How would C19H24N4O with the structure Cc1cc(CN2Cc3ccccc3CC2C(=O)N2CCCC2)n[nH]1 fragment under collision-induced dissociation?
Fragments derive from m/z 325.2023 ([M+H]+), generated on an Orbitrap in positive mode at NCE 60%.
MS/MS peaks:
m/z 95.060, height 1.00 / m/z 130.065, height 0.42 / m/z 132.081, height 0.34 / m/z 113.071, height 0.14 / m/z 131.073, height 0.07 / m/z 72.080, height 0.03
m/z 97.076, height 0.03 / m/z 209.107, height 0.03 / m/z 226.134, height 0.03
